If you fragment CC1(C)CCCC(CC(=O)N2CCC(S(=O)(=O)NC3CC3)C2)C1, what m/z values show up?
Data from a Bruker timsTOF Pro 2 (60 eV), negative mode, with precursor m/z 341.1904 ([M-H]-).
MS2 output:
dominant [30-100%] | 63.964
intermediate [5-30%] | 120.012,134.028,168.139
minor [0-5%] | 189.070,222.185
CCS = 186.2
